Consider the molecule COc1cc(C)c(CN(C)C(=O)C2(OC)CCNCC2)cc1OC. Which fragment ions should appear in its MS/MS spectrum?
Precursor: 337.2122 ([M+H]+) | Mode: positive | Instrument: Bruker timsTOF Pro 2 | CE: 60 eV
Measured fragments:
tall, above 30% of base peak at m/z 107.0499, 121.0657, 165.0919.
medium, 5-30% at m/z 77.0394, 79.0548, 91.0552, 104.0626, 105.0706, 119.0498, 120.0575, 149.0604, 150.0681.
